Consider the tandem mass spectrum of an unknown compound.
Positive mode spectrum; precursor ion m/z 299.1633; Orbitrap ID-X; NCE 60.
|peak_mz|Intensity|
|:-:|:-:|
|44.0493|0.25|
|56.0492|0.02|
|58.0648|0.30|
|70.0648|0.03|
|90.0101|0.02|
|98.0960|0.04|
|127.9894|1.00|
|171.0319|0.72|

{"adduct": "[M+H]+", "formula": "C14H23ClN4O", "smiles": "CN1CCN(CCNC(=O)c2cc(Cl)c[nH]2)CC1(C)C"}
